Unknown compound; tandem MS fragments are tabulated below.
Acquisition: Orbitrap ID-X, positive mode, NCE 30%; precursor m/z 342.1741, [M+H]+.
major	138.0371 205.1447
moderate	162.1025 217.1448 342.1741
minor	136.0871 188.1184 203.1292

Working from [M+H]+: M = 342.1741 - 1.0073 = 341.1668 Da.
5 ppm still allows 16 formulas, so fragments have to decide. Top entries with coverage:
C15H21F2N5O2 +1.4 ppm, 69%
C18H23N5S -1.7 ppm, 100%
C18H20FN5O +4.8 ppm, 69%
Anyone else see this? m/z 138.0371 fits C7H8NS+ from C18H23N5S but nothing from C15H21F2N5O2.
Formula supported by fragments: C18H23N5S, -1.7 ppm, RDBE 10.
Observed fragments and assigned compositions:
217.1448 C12H17N4+, loss of C6H7NS
205.1447 C11H17N4+, loss of C7H7NS
162.1025 C9H12N3+, loss of C9H12N2S
138.0371 C7H8NS+, loss of C11H16N4
Proposed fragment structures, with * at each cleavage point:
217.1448 *CN1CCN(c2ccc(C3CC3)nn2)CC1
205.1447 *N1CCN(c2ccc(C3CC3)nn2)CC1
138.0371 *Cc1nc2c(s1)CCC2
The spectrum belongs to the C18H23N5S compound c1cc(N2CCN(Cc3nc4c(s3)CCC4)CC2)nnc1C1CC1.
